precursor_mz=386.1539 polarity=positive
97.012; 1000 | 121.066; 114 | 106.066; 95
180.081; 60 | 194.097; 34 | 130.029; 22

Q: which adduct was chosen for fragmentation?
[M+H]+
Formulas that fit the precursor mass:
C20H23N3O3S (+1.6 ppm), C16H27F3NO2PS (+3.6 ppm), C22H24ClNO3 (+5.6 ppm); 103 CHNOPSFCl formulas within 10 ppm
Elemental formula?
C20H23N3O3S
Structure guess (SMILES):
CCCn1nc(C(=O)N(CCOC)Cc2cccs2)c2ccccc2c1=O
MS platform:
Bruker timsTOF Pro 2
CE:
60 eV
Collision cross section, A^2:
272.5
